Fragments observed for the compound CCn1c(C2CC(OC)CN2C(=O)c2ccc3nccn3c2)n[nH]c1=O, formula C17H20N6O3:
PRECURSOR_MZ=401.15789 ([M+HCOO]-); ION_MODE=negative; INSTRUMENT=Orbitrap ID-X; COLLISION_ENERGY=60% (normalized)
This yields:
41.99807 100
44.99771 81
117.04540 57
